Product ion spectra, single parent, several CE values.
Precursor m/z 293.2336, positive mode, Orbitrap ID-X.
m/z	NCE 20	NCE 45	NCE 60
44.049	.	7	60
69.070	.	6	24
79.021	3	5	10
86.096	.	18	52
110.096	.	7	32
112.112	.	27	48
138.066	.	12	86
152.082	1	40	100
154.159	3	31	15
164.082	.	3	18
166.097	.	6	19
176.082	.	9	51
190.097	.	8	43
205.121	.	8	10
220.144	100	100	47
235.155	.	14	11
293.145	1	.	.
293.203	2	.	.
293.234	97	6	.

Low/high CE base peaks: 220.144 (C12H18N3O+) / 152.082 (C7H10N3O+).
ADDUCT: [M+H]+
FRAGMENTS: 235.155 C12H19N4O+, 220.144 C12H18N3O+, 205.121 C11H15N3O+, 190.097 C10H12N3O+, 176.082 C9H10N3O+, 166.097 C8H12N3O+, 164.082 C8H10N3O+, 154.159 C10H20N+
FORMULA: C16H28N4O
SMILES: COc1c(C)ncnc1N1CCC(CN(C)C(C)C)CC1
